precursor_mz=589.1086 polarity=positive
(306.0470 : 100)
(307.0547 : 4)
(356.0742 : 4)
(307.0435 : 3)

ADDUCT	[2M+Na]+
NEUTRAL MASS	283.0591
FORMULA	C12H11F2N3OS
INSTRUMENT	Bruker timsTOF Pro 2
COLLISION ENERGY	20/40/60 eV combined
